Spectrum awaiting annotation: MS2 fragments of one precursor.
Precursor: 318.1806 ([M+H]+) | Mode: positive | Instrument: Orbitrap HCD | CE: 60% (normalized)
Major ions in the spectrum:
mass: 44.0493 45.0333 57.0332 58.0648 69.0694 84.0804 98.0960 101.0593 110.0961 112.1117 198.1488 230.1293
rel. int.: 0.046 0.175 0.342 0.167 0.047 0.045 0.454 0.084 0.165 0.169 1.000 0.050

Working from [M+H]+: M = 318.1806 - 1.0073 = 317.1733 Da.
How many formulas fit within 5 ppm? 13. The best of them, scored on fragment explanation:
C11H24N7O2P +1.3 ppm, 100%
C17H23N3O3 -1.9 ppm, 100%
C10H23N9OS -4.1 ppm, 95%
Tied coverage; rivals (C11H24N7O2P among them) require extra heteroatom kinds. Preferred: C17H23N3O3, -1.9 ppm, RDBE 8.
So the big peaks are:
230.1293 C13H16N3O+, loss of C4H8O2
198.1488 C11H20NO2+, loss of C6H4N2O
112.1117 C7H14N+, loss of C10H10N2O3
110.0961 C7H12N+, loss of C10H12N2O3
101.0593 C5H9O2+, loss of C12H15N3O
98.0960 C6H12N+, loss of C11H12N2O3
58.0648 C3H8N+, loss of C14H16N2O3
57.0332 C3H5O+, loss of C14H19N3O2
45.0333 C2H5O+, loss of C15H19N3O2
Substructure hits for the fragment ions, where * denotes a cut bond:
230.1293 *CN1CCC(COc2cc(C#N)ccn2)CC1
198.1488 *CC1CCN(CC2COCCO2)CC1
112.1117 *CC1CCN(C*)CC1
110.0961 *CC1CCN(C*)CC1
Structure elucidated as c1(C#N)ccnc(OCC2CCN(CC3COCCO3)CC2)c1; its formula is C17H23N3O3.
